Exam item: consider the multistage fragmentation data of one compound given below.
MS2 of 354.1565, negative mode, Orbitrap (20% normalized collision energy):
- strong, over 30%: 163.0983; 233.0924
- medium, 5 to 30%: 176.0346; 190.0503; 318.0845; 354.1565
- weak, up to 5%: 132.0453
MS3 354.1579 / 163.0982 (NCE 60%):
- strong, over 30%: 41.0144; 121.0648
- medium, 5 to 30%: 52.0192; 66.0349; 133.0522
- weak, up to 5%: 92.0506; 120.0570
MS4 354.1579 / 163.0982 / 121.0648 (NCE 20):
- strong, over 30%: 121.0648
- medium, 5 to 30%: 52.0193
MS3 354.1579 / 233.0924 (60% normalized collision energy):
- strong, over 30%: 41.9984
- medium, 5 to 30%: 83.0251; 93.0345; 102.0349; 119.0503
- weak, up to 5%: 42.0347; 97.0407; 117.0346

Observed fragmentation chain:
C18H20N5O3-, minus C10H9NO3 gives C8H11N4-, minus C2H4N gives C6H7N3-
C18H20N5O3-, minus C6H7N3 gives C12H13N2O3-
adduct	[M-H]-
formula	C18H21N5O3
smiles	O(C)c1ccccc1C(=O)NCC(=O)N1CCn2c(nnc2C2CC2)C1
